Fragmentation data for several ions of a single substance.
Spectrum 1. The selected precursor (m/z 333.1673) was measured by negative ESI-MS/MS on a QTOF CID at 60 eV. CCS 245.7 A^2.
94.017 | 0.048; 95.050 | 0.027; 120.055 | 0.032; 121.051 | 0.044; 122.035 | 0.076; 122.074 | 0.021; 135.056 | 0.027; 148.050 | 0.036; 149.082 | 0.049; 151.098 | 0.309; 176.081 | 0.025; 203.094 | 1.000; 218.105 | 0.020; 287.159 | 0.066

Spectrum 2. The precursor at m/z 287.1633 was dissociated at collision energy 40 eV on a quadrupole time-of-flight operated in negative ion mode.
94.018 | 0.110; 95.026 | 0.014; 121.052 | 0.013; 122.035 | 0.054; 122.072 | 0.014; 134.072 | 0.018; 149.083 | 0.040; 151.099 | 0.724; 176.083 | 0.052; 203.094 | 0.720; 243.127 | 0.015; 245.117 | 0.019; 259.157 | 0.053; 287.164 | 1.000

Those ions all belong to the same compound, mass 288.1691 from 333.1673 as [M+HCOO]-; 288.1706 from 287.1633 as [M-H]-.
1. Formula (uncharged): C14H20N6O
2. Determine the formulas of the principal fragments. from the [M-H]- precursor, 203.094 C10H11N4O-; 176.083 C9H10N3O-; 151.099 C7H11N4-; 149.083 C7H9N4-; 122.035 C5H4N3O-
3. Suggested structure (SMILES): CC(C)n1cnnc1C1CCN(C(=O)c2cn[nH]c2)CC1
